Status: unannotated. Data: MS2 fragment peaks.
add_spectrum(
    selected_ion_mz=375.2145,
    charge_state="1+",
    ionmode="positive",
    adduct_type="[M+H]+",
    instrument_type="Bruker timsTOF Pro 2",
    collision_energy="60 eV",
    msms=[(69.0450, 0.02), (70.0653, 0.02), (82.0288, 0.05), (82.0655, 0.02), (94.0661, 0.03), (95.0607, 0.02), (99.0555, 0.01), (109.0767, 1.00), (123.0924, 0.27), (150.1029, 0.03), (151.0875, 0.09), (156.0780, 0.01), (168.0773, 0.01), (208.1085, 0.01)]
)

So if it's [M+H]+, the molecule itself is 375.2145 - 1.0073 = 374.2072 Da.
58 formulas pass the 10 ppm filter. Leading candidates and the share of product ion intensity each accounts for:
C15H27FN6O4 -1.5 ppm, 100%
C18H26N6O3 +1.6 ppm, 100%
C16H28F2N6S +2.1 ppm, 100%
C16H31N4O4P -2.9 ppm, 100%
C17H30N2O7 +5.1 ppm, 100%
Equally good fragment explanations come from C18H26N6O3 and C17H30N2O7. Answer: C18H26N6O3, with +1.6 ppm error and RDBE 9.
Annotated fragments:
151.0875 C8H11N2O+, loss of C10H16N4O2
123.0924 C7H11N2+, loss of C11H16N4O3
109.0767 C6H9N2+, loss of C12H18N4O3
82.0288 C4H4NO+, loss of C14H23N5O2
The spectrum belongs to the C18H26N6O3 compound Cc1cc(CCC(=O)NC2CCN(c3cc(=O)n(C)c(=O)n3C)C2)nn1C.
